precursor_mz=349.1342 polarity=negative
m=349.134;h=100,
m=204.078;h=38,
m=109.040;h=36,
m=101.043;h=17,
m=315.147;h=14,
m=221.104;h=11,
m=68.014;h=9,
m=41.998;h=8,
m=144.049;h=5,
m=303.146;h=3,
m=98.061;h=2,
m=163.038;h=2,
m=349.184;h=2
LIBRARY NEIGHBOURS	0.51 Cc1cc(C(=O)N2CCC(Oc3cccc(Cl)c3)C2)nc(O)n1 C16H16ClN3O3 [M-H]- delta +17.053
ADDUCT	[M-H]-
CANDIDATE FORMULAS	C17H28Cl2O3 (-0.2 ppm), C16H22N4O3S (+0.6 ppm), C17H15FN8 (+3.2 ppm), C10H23N8O2PS (+3.6 ppm), C13H20F2N4O5 (+3.7 ppm); 35 CHNOPSFCl formulas within 5 ppm
FORMULA	C16H22N4O3S
FRAGMENTS	315.147 C16H19N4O3-; 221.104 C10H13N4O2-; 204.078 C10H10N3O2-; 144.049 C6H10NOS-; 109.040 C5H5N2O-; 101.043 C5H9S-; 68.014 C3H2NO-; 41.998 CNO-
NEUTRAL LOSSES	H2S (hydrogen sulfide) to 315.147
GROUPS	amide, thioether, pyrrolidine, pyrimidine
SMILES	Cc1nc(C(=O)N2CCC(NC(=O)C3CCCSC3)C2)cc(=O)[nH]1
NAME	N-[(3R)-1-(2-methyl-6-oxo-1,6-dihydropyrimidine-4-carbonyl)pyrrolidin-3-yl]thiane-3-carboxamide
INSTRUMENT	Orbitrap ID-X
COLLISION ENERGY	stepped or merged NCE 20/45/60
